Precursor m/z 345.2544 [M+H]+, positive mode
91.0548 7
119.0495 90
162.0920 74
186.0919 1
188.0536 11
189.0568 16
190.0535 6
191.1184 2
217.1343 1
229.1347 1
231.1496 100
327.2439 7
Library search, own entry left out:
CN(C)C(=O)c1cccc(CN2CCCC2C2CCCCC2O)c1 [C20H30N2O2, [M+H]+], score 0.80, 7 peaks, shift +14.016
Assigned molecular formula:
C21H32N2O2
Which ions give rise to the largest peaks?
327.2439 C21H31N2O+; 231.1496 C14H19N2O+; 162.0920 C10H12NO+; 119.0495 C8H7O+; 91.0548 C7H7+
Annotated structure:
CN(C)C(=O)c1cccc(CN2CCCC2C2CCCCC2(C)O)c1
MS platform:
Bruker timsTOF Pro 2
Collision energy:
40 eV
Collision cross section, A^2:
181.0
